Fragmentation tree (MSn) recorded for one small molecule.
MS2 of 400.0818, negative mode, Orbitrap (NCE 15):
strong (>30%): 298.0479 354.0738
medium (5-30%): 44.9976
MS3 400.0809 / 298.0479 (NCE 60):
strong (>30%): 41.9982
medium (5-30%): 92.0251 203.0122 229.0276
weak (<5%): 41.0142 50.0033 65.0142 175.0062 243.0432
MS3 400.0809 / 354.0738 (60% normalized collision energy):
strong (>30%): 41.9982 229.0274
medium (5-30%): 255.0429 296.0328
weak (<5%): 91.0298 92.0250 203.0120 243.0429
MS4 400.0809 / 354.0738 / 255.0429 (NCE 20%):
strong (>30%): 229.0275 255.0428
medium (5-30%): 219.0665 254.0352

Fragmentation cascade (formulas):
C18H15ClN5O4-, minus CH2O2 gives C17H13ClN5O2-
How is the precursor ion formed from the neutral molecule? [M+HCOO]-. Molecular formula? C17H14ClN5O2. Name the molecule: 2-(4-chlorophenyl)-7-(3-hydroxypropyl)pyrido[3,4-e][1,2,4]triazolo[1,5-a]pyrimidin-6(7H)-one. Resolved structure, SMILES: c1cc(Cl)ccc1-c1nc2ncc3c(=O)n(CCCO)ccc3n2n1.
